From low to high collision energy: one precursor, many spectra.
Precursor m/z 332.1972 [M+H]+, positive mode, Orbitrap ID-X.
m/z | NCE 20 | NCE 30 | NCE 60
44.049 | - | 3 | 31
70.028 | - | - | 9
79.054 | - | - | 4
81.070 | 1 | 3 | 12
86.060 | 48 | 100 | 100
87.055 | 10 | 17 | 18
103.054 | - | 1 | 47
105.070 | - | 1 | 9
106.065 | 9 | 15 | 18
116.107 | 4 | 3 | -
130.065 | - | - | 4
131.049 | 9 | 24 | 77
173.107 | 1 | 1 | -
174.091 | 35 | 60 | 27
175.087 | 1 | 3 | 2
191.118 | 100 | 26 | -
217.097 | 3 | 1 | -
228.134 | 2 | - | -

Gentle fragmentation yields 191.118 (C11H15N2O+) as the main ion, while stronger fragmentation makes 86.060 (C4H8NO+) the main ion.
Q: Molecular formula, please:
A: C18H25N3O3
Q: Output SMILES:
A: N1CCN(C(=O)NC2CCC(O)CC2)C(c2ccccc2)CC1=O
